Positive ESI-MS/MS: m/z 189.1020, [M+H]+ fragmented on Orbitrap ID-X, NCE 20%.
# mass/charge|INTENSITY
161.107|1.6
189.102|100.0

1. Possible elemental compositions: C11H12N2O (-1.3 ppm)
2. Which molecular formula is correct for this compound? C11H12N2O
3. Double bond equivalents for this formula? 7
4. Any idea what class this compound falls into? Pyrazoles
5. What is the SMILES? Cc1cc(=O)n(-c2ccccc2)n1C
6. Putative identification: antipyrine
7. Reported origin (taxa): Homo sapiens
